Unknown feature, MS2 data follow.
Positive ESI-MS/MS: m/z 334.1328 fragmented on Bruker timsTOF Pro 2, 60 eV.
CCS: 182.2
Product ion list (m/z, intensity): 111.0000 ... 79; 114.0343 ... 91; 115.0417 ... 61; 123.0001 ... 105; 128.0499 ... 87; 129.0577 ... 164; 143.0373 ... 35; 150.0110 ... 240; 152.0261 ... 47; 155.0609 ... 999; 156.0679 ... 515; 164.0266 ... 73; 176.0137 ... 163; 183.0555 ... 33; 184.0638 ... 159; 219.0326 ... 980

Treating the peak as [M+H]+ leaves a neutral of 334.1328 - 1.0073 = 333.1255 Da.
Formula: C17H20ClN3O2, +3.4 ppm, RDBE 9 (one of 55 candidates at 10 ppm).
Candidate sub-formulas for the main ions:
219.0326 C11H8ClN2O+, loss of C6H13NO
183.0555 C11H7N2O+, loss of C6H14ClNO
156.0679 C10H8N2+, loss of C7H13ClNO2
155.0609 C10H7N2+, loss of C7H14ClNO2
111.0000 C6H4Cl+, loss of C11H17N3O2
Matched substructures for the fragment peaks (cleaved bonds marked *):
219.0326 *C(=O)c1cc(C)n(-c2cccc(Cl)c2)n1
183.0555 *C(=O)c1cc(C)n(-c2cccc(*)c2)n1
156.0679 *c1cccc(-n2nc(*)cc2C)c1
155.0609 *c1cccc(-n2nc(*)cc2C)c1
Our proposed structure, Cc1cc(C(=O)NCC2(C)CCOC2)nn1-c1cccc(Cl)c1, matches the formula C17H20ClN3O2.
